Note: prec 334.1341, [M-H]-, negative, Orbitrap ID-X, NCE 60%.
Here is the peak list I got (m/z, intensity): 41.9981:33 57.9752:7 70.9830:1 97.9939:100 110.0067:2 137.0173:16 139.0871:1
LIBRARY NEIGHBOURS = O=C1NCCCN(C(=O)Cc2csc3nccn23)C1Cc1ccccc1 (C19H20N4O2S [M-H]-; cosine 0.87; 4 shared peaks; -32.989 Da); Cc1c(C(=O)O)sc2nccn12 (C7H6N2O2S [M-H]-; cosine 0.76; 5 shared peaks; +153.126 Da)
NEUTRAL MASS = 335.1416
FORMULA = C15H21N5O2S
FRAGMENTS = 137.0173 C6H5N2S-, 41.9981 CNO-
SMILES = CNC(=O)CN1CCC(NC(=O)c2sc3nccn3c2C)CC1
